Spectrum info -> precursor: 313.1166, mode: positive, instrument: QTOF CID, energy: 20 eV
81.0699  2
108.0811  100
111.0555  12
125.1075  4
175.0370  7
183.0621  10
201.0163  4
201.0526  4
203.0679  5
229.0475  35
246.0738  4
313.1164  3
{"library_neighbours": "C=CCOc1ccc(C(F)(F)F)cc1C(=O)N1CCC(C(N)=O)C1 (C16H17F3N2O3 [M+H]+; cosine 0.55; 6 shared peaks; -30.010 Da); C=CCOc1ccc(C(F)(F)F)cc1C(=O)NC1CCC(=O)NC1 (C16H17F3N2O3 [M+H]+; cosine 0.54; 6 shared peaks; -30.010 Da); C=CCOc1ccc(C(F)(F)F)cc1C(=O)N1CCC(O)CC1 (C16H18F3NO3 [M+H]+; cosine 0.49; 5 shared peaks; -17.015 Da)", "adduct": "[M+H]+", "formula": "C15H15F3N2O2", "fragments": "229.0475 C11H8F3O2+, 183.0621 C10H9F2O+, 111.0555 C5H7N2O+", "groups": "amide; nitrile; benzene ring; trifluoromethyl", "smiles": "C=CCOc1ccc(C(F)(F)F)cc1C(=O)NCC(C)C#N"}
